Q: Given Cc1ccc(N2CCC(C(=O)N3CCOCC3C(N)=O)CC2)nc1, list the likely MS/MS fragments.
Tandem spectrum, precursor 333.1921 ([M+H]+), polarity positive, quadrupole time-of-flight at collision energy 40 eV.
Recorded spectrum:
203.119	100
185.108	13
175.124	52
173.108	13
159.092	4
147.092	12
121.076	91
109.077	11
